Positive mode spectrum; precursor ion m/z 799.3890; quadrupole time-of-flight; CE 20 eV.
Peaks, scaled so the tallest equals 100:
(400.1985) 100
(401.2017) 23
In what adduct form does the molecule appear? [2M+H]+. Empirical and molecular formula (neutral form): C20H25N5O4. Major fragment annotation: 400.1985 C20H26N5O4+.
